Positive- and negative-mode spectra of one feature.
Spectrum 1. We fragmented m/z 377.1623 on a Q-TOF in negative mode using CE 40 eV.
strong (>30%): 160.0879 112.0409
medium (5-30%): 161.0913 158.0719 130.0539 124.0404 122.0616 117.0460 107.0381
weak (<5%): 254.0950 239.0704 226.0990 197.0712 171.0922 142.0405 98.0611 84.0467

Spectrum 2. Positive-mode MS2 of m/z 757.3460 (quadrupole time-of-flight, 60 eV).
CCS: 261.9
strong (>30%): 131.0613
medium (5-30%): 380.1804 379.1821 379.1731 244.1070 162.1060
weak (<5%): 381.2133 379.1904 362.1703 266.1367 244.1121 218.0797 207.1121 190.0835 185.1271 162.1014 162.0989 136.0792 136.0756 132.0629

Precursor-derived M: 378.1696 from 377.1623 as [M-H]-, 378.1694 from 757.3460 as [2M+H]+.
Which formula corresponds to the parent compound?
C21H22N4O3
Peak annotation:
from the [2M+H]+ precursor, 244.1070 C13H14N3O2+, 207.1121 C11H15N2O2+, 136.0756 C8H10NO+, 131.0613 C8H7N2+
Which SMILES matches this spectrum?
COc1cccc(N2CC(C(=O)N(C)Cc3nc4ccccc4[nH]3)CC2=O)c1
